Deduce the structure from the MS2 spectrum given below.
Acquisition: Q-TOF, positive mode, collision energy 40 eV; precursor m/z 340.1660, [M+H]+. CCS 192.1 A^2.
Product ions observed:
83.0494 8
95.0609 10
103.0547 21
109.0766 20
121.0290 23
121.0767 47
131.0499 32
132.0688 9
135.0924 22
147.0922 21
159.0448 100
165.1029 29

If [M+H]+ is correct, the neutral compound is 340.1660 - 1.0073 = 339.1587 Da.
The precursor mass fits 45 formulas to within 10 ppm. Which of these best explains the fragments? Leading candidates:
C19H21N3O3 +1.3 ppm, 100%
C16H22FN3O4 -2.1 ppm, 100%
C14H22ClN7O +3.8 ppm, 100%
Parsimony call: C19H21N3O3 (+1.3 ppm, RDBE 11) beats C16H22FN3O4, which covers the fragments equally but needs more heteroatom kinds.
Explaining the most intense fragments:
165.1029 C9H13N2O+, loss of C10H9NO2
159.0448 C10H7O2+, loss of C9H15N3O
147.0922 C9H11N2+, loss of C10H11NO3
135.0924 C8H11N2+, loss of C11H11NO3
131.0499 C9H7O+, loss of C10H15N3O2
121.0767 C7H9N2+, loss of C12H13NO3
121.0290 C7H5O2+, loss of C12H17N3O
Fragment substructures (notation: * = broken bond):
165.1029 *C1CCOC(c2ccnn2C)C1
159.0448 *C(=O)c1ccc(OCC#C)cc1
131.0499 *c1ccc(OCC#C)cc1
121.0290 *Oc1ccc(C(*)=O)cc1
The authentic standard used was N-[2-(1-methyl-1H-pyrazol-5-yl)oxan-4-yl]-4-(prop-2-yn-1-yloxy)benzamide, C19H21N3O3, SMILES C#CCOc1ccc(C(=O)NC2CCOC(c3ccnn3C)C2)cc1.
